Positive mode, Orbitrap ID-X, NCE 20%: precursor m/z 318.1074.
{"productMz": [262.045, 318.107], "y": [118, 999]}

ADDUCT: [M+H]+
FORMULA: C16H16FN3OS
NEUTRAL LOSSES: C4H8 (butene) to 262.045
GROUPS: amide; benzene ring; imidazole; thiazole; aryl fluoride
SMILES: CC(C)(C)NC(=O)c1csc2nc(-c3ccc(F)cc3)cn12
